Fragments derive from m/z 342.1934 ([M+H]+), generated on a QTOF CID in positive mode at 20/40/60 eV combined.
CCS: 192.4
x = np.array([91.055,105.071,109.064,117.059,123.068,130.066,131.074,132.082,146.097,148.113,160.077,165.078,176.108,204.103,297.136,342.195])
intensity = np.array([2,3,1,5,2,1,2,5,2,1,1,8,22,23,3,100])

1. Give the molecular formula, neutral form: C18H23N5O2
2. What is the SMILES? Cc1ccc(C(=O)Nc2cncnc2N(C)C)cc1N1CCOCC1
3. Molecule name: N-[4-(dimethylamino)pyrimidin-5-yl]-4-methyl-3-(morpholin-4-yl)benzamide
